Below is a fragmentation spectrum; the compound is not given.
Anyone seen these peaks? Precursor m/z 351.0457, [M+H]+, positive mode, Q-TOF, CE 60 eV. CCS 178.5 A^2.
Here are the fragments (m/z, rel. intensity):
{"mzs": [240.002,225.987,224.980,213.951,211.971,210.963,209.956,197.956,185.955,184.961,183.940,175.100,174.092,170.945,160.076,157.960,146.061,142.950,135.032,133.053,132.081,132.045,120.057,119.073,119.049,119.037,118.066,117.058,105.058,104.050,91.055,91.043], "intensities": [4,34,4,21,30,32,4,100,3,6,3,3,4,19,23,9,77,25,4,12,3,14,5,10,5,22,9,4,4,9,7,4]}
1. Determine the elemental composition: C14H15BrN4O2
2. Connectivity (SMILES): C(=O)(CCn1ccnn1)N1CC(C)Oc2ccc(Br)cc21
